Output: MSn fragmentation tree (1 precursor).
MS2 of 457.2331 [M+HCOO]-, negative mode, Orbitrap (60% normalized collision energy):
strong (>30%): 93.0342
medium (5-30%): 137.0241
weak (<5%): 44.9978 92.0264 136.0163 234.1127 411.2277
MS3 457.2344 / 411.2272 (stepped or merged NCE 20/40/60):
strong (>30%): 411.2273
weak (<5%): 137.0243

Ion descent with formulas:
C25H33N2O6-, minus CH2O2 gives C24H31N2O4-
1. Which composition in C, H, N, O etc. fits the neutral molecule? C24H32N2O4
2. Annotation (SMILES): c1(OC2CCC(NC(=O)NC34CC5CC(CC(C5)C3)C4)CC2)ccc(C(=O)O)cc1
3. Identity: trans-AUCB
